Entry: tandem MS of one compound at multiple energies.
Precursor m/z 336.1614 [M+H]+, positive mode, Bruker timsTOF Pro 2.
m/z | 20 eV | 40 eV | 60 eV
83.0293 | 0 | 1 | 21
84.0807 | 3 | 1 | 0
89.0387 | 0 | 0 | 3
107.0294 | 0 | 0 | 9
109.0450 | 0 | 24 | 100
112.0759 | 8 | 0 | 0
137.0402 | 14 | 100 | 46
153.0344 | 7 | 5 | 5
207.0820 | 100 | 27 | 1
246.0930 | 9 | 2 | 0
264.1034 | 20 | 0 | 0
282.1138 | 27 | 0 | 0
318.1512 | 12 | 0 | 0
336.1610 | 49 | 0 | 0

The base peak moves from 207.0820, C12H12FO2+, at the lowest energy to 109.0450, C7H6F+, at the highest.
{"fragments": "318.1512 C18H21FNO3+; 282.1138 C14H17FNO4+; 264.1034 C14H15FNO3+; 207.0820 C12H12FO2+; 137.0402 C8H6FO+; 109.0450 C7H6F+", "formula": "C18H22FNO4", "smiles": "O(Cc1cc(C(=O)N2CCCC(C(=O)O)C2)ccc1F)CC1CC1"}
